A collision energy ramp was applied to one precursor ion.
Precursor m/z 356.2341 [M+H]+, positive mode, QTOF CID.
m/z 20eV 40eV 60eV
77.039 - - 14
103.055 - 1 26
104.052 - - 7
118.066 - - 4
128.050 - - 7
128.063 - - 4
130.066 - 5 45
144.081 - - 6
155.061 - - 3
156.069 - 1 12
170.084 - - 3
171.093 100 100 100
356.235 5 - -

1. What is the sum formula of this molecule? C21H29N3O2
2. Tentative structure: Cc1nn(-c2ccccc2)cc1CNCC1CCC2(CCOCC2)C1O
